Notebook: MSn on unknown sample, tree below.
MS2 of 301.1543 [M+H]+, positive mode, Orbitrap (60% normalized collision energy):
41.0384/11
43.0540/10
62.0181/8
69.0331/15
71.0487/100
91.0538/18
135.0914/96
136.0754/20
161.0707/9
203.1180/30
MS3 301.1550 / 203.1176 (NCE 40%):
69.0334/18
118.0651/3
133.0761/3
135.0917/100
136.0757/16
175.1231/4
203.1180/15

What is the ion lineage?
C17H21N2O3+, minus C5H6O2 gives C12H15N2O+
Determine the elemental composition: C17H20N2O3. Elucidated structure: O=C(Nc1ccc2c(c1)N(C(=O)C1CCCO1)CC2)C1CC1.
